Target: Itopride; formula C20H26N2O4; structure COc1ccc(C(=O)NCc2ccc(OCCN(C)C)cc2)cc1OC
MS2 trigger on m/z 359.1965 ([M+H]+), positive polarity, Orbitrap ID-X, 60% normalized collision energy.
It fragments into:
[(42.0337 3.1%)(C2H4N+) (44.0493 7.2%)(C2H6N+) (70.0648 5.8%)(C4H8N+) (72.0804 100.0%)(C4H10N+) (165.0543 4.6%)(C9H9O3+)]
